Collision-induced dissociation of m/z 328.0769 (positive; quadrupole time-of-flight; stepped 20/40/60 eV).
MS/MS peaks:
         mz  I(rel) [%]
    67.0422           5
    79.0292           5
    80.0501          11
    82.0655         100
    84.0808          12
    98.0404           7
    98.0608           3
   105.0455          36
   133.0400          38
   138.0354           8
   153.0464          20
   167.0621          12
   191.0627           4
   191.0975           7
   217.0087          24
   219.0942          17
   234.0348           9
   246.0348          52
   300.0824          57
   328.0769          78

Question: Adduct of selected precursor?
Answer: [M+H-NH3]+
Question: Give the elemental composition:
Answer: C13H17FN4O4S
Question: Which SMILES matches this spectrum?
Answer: NC(=O)c1cc(NC(=O)C2CCN(S(N)(=O)=O)CC2)ccc1F
Question: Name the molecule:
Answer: N-(3-carbamoyl-4-fluorophenyl)-1-sulfamoylpiperidine-4-carboxamide
